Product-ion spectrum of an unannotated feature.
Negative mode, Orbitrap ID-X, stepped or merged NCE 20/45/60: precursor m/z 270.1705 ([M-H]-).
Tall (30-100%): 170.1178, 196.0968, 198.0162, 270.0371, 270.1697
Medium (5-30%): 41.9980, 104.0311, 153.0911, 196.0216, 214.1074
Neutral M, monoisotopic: 271.1784. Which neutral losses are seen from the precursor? C5H8O2 (a Boc group, as isobutene + CO2) to 170.1178. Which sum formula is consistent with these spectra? C14H25NO4. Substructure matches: carboxylic acid; carbamate. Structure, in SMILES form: CC(NC(=O)OC(C)(C)C)C1CCC(C(=O)O)CC1.
